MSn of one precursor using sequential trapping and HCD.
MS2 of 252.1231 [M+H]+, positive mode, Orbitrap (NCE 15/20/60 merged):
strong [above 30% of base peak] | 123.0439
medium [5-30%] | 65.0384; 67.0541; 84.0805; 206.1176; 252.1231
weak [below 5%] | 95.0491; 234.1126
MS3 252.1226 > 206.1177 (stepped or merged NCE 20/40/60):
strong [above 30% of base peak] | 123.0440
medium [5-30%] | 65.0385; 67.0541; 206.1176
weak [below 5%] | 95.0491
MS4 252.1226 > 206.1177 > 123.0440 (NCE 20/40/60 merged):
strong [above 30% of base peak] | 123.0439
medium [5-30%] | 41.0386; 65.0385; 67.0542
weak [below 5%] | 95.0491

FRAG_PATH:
C13H18NO4+ -(CH2O2)-> C12H16NO2+ -(C5H9N)-> C7H7O2+
Q: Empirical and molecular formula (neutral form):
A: C13H17NO4
Q: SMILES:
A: Cc1cc(C)c(C(=O)N2CCCCC2C(=O)O)o1
